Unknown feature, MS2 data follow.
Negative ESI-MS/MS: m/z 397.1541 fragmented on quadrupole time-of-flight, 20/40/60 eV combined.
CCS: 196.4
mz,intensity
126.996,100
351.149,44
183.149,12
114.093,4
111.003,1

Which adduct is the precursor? [M+HCOO]-
Neutral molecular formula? C18H25ClN2O3
Write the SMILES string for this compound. CC(C)CNC(=O)C1CCCN(C(=O)COc2ccc(Cl)cc2)C1
